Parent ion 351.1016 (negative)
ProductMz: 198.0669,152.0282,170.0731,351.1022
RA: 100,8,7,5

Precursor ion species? [M-H]-. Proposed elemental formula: C19H17ClN4O. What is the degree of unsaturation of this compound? 13. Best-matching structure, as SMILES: Cn1c(CC(=O)N2CCc3ccc(Cl)cc32)nnc1-c1ccccc1. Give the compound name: 1-(6-chloro-2,3-dihydro-1H-indol-1-yl)-2-(4-methyl-5-phenyl-4H-1,2,4-triazol-3-yl)ethan-1-one. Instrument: Bruker timsTOF Pro 2. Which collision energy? 20 eV. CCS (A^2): 190.3.
